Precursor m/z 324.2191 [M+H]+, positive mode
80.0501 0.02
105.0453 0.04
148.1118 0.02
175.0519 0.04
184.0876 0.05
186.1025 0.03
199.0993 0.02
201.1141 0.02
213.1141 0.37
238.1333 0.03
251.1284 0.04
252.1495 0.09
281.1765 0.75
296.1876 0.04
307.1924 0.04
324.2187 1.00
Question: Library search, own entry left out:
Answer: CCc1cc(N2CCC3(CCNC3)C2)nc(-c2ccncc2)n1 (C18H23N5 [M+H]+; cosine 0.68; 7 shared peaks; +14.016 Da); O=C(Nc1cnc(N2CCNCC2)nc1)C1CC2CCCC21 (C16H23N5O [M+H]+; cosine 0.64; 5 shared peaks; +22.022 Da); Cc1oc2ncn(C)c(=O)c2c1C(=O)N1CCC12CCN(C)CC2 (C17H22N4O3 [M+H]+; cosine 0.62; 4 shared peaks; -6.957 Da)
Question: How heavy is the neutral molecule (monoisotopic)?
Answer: 323.2110
Question: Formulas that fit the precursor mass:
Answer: C19H25N5 (+2.6 ppm), C11H29N7O2S (+4.6 ppm), C15H31ClFN3O (-6.6 ppm), C12H30N5O3P (+9.9 ppm); 16 CHNOPSFCl formulas within 10 ppm
Question: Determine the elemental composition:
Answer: C19H25N5
Question: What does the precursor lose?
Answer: H3N (ammonia) to 307.1924, C2H4 (ethylene) to 296.1876
Question: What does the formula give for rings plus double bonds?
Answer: 10
Question: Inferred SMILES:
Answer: CCc1cc(N2CCC3(CCC3N)CC2)nc(-c2ccncc2)n1
Question: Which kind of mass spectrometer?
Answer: Bruker timsTOF Pro 2
Question: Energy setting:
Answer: stepped 20/40/60 eV
Question: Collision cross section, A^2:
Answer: 187.5
